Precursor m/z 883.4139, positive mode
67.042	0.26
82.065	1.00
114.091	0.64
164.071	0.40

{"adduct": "[M+H]+", "formula": "C49H54N8O8", "class": "Organoheterocyclic compounds / Naphthopyrans", "groups": "amide; methoxy; carbamate; benzene ring; pyrrolidine; imidazole", "smiles": "c1(C2CC(COC)CN2C(=O)C(NC(=O)OC)c2ccccc2)ncc(-c2ccc3c(c2)COc2cc4c(ccc5[nH]c(C6CCC(C)N6C(=O)C(NC(=O)OC)C(C)C)nc54)cc2-3)[nH]1", "name": "Velpatasvir", "instrument": "Orbitrap ID-X, MSn scans merged into one pseudo-MS2", "collision_energy": "merged NCE 20/40/45/60"}
